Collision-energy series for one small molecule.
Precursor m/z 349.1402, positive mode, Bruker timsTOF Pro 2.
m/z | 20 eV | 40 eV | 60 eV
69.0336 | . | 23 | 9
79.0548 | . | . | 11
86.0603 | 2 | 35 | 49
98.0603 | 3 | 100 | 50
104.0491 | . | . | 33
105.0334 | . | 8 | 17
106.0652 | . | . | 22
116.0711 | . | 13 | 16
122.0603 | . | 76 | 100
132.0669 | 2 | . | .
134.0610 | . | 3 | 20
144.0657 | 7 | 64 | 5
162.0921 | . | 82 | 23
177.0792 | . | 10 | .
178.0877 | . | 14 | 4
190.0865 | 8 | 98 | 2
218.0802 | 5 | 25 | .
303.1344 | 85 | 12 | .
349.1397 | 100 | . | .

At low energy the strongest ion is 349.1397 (C17H21N2O6+), but at high energy 122.0603 (C7H8NO+) outgrows it.
Q: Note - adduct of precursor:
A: [M+H]+
Q: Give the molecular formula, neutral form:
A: C17H20N2O6
Q: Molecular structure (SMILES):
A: O=C(O)C1CN(C(=O)COc2cccc(N3CCCC3=O)c2)CCO1
